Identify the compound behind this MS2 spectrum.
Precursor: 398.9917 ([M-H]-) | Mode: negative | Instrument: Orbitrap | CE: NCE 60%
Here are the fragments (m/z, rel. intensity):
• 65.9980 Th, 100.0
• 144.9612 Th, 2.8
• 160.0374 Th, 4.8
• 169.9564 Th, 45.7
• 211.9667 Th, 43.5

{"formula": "C17H9Cl2F3N2O2", "smiles": "c1(C(O)=C(C#N)C(=O)Nc2ccc(C(F)(F)F)cc2)cc(Cl)cc(Cl)c1", "name": "TPC2-A1-N"}
